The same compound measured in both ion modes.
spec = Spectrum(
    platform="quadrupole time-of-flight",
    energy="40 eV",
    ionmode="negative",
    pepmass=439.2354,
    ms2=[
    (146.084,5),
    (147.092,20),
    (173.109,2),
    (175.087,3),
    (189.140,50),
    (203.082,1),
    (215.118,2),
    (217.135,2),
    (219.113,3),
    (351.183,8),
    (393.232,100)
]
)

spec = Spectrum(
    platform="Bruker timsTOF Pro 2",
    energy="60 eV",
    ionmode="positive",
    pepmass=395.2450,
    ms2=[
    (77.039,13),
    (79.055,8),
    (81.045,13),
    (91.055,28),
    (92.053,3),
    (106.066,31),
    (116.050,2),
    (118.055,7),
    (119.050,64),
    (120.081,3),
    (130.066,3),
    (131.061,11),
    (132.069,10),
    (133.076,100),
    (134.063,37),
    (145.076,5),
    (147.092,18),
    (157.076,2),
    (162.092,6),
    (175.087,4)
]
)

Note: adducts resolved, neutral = 394.2372 from 439.2354 as [M+HCOO]-; 394.2377 from 395.2450 as [M+H]+.
1. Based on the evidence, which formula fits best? C23H30N4O2
2. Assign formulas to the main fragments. from the [M+HCOO]- precursor, 393.232 C23H29N4O2-, 351.183 C20H23N4O2-, 219.113 C12H15N2O2-, 189.140 C12H17N2-, 147.092 C9H11N2-
3. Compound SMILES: c1cc(CNC(=O)C2C3CCC2(c2ccnn2C(C)C)C3)cc(C(=O)N(C)C)c1
